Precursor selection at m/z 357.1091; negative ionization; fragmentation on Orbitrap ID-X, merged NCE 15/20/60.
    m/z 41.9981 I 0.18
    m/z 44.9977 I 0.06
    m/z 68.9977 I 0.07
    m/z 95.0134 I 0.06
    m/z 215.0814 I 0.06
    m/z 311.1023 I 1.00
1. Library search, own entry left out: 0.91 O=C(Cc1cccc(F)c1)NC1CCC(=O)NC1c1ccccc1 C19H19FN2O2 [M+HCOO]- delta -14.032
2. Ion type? [M+HCOO]-
3. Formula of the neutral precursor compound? C17H16N2O4
4. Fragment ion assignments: 311.1023 C17H15N2O4-, 95.0134 C5H3O2-, 41.9981 CNO-
5. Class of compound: Organoheterocyclic compounds > Indoles and derivatives > Indoles
6. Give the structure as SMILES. COc1ccc2[nH]cc(CCNC(=O)c3cc(=O)cco3)c2c1
7. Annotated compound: Piromelatine
